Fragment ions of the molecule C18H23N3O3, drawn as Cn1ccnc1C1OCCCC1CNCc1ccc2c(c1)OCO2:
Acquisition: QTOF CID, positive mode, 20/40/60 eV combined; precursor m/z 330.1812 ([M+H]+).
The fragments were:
**big peaks [above 30% of base peak]** 135.0449 [C8H7O2+],330.1818 [C18H24N3O3+]
**mid-size peaks [5-30%]** 167.1188 [C9H15N2O+],77.0392 [C6H5+],301.1558 [C17H21N2O3+]
**small peaks [below 5%]** 179.1191 [C10H15N2O+],105.0342 [C7H5O+],79.0549 [C6H7+]
Collision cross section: 177.8
